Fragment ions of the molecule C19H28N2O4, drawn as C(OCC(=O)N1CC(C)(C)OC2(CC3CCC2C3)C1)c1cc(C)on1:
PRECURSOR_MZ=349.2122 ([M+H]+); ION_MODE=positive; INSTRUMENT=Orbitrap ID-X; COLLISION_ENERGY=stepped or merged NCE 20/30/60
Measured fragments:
strong (>30%): 79.054 114.055 126.055 154.050 349.213
medium (5-30%): 43.018 107.085 160.112 176.143 178.159 225.124 331.203
